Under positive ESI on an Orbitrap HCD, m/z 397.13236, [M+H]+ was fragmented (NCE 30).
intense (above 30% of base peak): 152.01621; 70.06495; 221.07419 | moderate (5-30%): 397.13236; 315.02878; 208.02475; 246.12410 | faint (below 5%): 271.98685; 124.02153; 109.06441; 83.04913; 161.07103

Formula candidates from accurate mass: C15H21ClN8OS (+0.8 ppm), C20H20N4O3S (-1.3 ppm), C13H23F3O10 (+1.9 ppm); 83 CHNOPSFCl formulas within 5 ppm
Which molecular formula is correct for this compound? C20H20N4O3S
Which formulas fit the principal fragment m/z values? 246.12410 C13H16N3O2+, 221.07419 C11H13N2OS+, 152.01621 C7H6NOS+, 124.02153 C6H6NS+, 70.06495 C4H8N+
Translate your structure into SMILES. COc1ccccc1-c1noc(C2CCCN2C(=O)CSc2ccncc2)n1
What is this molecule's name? 1-{2-[3-(2-METHOXYPHENYL)-1,2,4-OXADIAZOL-5-YL]PYRROLIDIN-1-YL}-2-(PYRIDIN-4-YLSULFANYL)ETHAN-1-ONE
